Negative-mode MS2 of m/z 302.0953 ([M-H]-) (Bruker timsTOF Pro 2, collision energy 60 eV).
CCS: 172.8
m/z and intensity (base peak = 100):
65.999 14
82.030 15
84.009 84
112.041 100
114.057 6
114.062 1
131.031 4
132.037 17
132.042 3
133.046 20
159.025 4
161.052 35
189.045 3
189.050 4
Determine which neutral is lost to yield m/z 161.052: C6H7NO3
Molecular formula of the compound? C15H14FN3O3
Structure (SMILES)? c1(C(=O)OCC2CCC(=O)N2)c[nH]nc1-c1ccc(F)cc1
State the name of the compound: (5-oxopyrrolidin-2-yl)methyl 3-(4-fluorophenyl)-1H-pyrazole-4-carboxylate
